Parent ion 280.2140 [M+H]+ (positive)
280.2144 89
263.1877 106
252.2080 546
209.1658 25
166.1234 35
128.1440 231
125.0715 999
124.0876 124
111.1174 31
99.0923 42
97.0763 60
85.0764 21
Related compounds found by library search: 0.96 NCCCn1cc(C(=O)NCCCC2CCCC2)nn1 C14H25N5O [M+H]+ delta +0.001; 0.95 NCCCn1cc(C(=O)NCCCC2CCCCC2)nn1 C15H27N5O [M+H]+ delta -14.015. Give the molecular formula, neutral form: C14H25N5O. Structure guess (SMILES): NCCCn1cc(C(=O)NCCC2CCCCC2)nn1. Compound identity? 1-(3-aminopropyl)-N-(2-cyclohexylethyl)-1H-1,2,3-triazole-4-carboxamide. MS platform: Bruker timsTOF Pro 2. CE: 20 eV. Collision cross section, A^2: 189.0.
